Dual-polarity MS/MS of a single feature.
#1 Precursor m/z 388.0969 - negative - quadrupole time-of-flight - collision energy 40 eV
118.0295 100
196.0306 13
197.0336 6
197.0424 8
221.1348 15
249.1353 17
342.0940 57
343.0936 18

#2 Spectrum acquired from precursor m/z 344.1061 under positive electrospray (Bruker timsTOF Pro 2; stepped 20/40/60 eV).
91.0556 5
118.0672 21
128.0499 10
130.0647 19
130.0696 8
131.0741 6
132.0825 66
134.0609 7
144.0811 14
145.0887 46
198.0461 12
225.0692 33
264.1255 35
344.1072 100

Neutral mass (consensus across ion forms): 343.0987 from 388.0969 as [M+HCOO]-, 343.0988 from 344.1061 as [M+H]+
FORMULA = C17H17N3O3S
FRAGMENTS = from the [M+HCOO]- precursor, 342.0940 C17H16N3O3S-; 118.0295 C7H4NO-
SMILES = N#Cc1cccc(OCCN2CCc3cc(S(N)(=O)=O)ccc32)c1
NAME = 1-[2-(3-cyanophenoxy)ethyl]-2,3-dihydro-1H-indole-5-sulfonamide
